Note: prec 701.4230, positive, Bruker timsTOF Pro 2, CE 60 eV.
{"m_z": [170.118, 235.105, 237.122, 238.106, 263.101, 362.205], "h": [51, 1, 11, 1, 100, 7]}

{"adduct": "[2M+Na]+", "formula": "C17H29N3O4", "fragments": "263.101 C11H16N2NaO4+, 237.122 C10H18N2NaO3+, 170.118 C9H16NO2+", "rdbe": "5", "smiles": "N(C(=O)NC(=O)CN1CCCC(C(=O)OCC)C1)C1CCCCC1"}
